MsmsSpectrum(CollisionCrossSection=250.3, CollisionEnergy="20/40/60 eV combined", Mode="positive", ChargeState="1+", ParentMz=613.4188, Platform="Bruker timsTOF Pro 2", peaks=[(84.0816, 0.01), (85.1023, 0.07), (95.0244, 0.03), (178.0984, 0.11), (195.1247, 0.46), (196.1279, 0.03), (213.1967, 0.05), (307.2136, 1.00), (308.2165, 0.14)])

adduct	[2M+H]+
neutral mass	306.2056
formula	C16H26N4O2
fragments	307.2136 C16H27N4O2+, 195.1247 C9H15N4O+, 178.0984 C9H12N3O+
smiles	CC(C(=O)NC1CCN(C(=O)c2cn[nH]c2)CC1)C(C)(C)C
